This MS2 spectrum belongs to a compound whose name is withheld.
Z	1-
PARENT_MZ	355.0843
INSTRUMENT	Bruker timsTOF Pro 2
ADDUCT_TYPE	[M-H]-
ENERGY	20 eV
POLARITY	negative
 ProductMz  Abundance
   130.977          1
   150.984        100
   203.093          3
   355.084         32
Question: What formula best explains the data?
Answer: C15H15F3N4OS
Question: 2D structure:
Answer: C1CCC(CNC(=O)c2cscc2C(F)(F)F)N1c1cccnn1
